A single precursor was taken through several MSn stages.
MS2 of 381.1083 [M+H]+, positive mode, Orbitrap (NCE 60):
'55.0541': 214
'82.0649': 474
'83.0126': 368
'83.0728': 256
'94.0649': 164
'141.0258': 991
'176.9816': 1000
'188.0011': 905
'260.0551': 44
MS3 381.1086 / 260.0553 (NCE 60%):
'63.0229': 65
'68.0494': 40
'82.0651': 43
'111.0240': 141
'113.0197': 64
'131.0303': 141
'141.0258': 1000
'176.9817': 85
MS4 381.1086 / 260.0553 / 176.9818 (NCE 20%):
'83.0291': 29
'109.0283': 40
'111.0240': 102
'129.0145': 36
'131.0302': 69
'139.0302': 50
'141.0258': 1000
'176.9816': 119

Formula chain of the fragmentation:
C18H19F2N2O3S+, minus C7H7NO gives C11H12F2NO2S+, minus C5H9N gives C6H3F2O2S+
FORMULA	C18H18F2N2O3S
SMILES	N1(S(=O)(=O)c2cccc(F)c2F)CCC(C(=O)Nc2ccccc2)CC1
